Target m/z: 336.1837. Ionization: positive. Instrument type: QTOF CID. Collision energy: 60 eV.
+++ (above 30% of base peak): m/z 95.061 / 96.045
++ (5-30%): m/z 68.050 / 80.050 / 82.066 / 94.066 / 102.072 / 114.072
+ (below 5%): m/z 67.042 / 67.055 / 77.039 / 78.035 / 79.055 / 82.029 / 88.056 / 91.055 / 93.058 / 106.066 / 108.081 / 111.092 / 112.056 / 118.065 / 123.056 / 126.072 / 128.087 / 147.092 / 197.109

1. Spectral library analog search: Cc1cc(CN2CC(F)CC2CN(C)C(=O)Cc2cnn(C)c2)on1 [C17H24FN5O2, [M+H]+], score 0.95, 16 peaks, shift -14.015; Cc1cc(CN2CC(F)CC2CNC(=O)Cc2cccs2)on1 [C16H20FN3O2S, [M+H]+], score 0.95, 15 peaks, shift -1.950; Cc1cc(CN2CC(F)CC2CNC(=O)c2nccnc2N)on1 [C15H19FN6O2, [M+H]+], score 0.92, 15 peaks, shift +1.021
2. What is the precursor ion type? [M+H]+
3. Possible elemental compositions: C17H26N3O2P (+0.5 ppm), C11H25F4N5S (-0.8 ppm), C16H22FN5O2 (+2.0 ppm), C13H26ClF4N3 (+3.8 ppm), C14H30N3O2PS (-9.6 ppm); 27 CHNOPSFCl formulas within 10 ppm
4. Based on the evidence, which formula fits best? C16H22FN5O2
5. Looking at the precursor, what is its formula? C16H23FN5O2+
6. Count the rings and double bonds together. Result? 8
7. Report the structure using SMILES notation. Cc1cc(CN2CC(F)CC2CNC(=O)Cc2cnn(C)c2)on1
